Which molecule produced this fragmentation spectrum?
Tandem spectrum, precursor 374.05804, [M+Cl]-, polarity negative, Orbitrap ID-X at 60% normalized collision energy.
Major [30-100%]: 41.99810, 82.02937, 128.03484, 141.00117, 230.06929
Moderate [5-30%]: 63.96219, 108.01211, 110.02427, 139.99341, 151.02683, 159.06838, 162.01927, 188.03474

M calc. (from [M+Cl]-): 374.05804 - 34.9694 = 339.0886 Da
44 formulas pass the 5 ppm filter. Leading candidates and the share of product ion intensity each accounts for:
C12H19F2N3O2S2 -0.1 ppm, 96%
C14H17N3O5S -0.7 ppm, 100%
C11H18FN3O6S -4.1 ppm, 96%
Result: C14H17N3O5S explains the most MS/MS signal at -0.7 ppm, RDBE 8.
With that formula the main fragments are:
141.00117 C6H5O2S-, loss of C8H12ClN3O3
110.02427 C5H4NO2-, loss of C9H13ClN2O3S
108.01211 C2H6NO2S-, loss of C12H11ClN2O3
82.02937 C4H4NO-, loss of C10H13ClN2O4S
41.99810 CNO-, loss of C13H17ClN2O4S; cyanate
Bond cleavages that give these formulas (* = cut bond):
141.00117 *c1ccc(S(*)(=O)=O)cc1
110.02427 *C1CCC(=O)NC1=O
108.01211 *S(=O)(=O)N(C)C
The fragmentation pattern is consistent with CN(C)S(=O)(=O)c1ccc(C(=O)NC2CCC(=O)NC2=O)cc1, formula C14H17N3O5S.
